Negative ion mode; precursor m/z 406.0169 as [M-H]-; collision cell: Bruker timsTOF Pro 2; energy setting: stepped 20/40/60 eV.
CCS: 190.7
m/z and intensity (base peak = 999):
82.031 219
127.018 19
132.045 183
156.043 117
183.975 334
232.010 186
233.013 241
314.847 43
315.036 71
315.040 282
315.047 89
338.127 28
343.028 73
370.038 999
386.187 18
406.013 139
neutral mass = 407.0240
precursor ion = C18H11Cl2FN3O3-
fragments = 370.038 C18H10ClFN3O3-, 343.028 C17H9ClFN2O3-, 315.036 C16H9ClFN2O2-
neutral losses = ClH (hydrogen chloride) to 370.038
formula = C18H12Cl2FN3O3
rdbe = 13
groups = amide, benzene ring, aryl fluoride, aryl chloride
smiles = Cc1onc(-c2ccc(Cl)cc2Cl)c1C(=O)Nc1ccc(F)c(C(N)=O)c1
